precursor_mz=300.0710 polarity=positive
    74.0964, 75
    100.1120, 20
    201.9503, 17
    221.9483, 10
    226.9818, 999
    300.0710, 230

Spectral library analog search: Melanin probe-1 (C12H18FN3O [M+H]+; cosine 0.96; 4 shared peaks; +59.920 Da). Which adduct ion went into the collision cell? [M+H]+. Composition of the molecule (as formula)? C12H18BrN3O. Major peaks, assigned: 226.9818 C8H8BrN2O+, 74.0964 C4H12N+. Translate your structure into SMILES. O=C(NCCN(CC)CC)c1ccc(Br)cn1. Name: 5-bromo-N-(2-(diethylamino)ethyl)picolinamide. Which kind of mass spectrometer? Orbitrap ID-X. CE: 20% (normalized).
